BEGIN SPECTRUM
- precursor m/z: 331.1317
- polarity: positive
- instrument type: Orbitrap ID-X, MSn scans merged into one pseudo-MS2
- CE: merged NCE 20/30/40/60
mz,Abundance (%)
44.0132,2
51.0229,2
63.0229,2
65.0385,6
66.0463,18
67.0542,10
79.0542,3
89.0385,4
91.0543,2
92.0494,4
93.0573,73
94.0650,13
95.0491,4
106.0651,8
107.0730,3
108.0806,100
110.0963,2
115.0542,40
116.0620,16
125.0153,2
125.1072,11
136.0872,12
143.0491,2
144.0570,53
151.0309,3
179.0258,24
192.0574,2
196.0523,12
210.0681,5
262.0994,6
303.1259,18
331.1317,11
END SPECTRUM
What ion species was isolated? [M+H]+
Formula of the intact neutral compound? C17H19ClN4O
Any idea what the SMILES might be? Cn1nnc2c1CCC(NC(=O)C1CC1c1ccc(Cl)cc1)C2
